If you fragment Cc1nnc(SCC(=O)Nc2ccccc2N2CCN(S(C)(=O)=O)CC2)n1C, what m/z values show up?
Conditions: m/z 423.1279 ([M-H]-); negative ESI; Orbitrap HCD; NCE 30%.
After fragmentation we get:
423.1256 (6), 349.1428 (4), 345.1481 (13), 254.0950 (100), 252.0795 (8), 168.0223 (42), 142.0432 (4), 131.0605 (4), 128.0277 (79), 127.0199 (5), 93.9959 (17), 78.9851 (17)
